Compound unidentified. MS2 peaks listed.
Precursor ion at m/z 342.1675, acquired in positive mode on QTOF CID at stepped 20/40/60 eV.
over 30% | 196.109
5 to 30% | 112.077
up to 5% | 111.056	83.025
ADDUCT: [M+H]+
FORMULA: C16H19N7O2
SMILES: C1(c2nc(C)no2)CN(Cc2nnnn2-c2ccccc2)CC(C)O1
